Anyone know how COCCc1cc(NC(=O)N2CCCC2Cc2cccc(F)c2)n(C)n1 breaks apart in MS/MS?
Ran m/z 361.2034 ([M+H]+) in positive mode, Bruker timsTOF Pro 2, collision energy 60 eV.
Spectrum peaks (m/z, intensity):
S (above 30% of base peak): 109.0457 [C7H6F+] 150.0672
M (5-30%): 81.0457 83.0256 95.0610 107.0610 123.0575 135.0615 [C9H8F+] 146.0537 [C10H7F+] 188.0879 [C12H11FN+]
W (below 5%): 80.0501 105.0453 [C6H5N2+] 115.0550 122.0724 124.0521 132.0568 133.0449 [C9H6F+] 135.0438 178.1033 [C11H13FN+] 206.0986 [C12H13FNO+]
CCS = 185.4
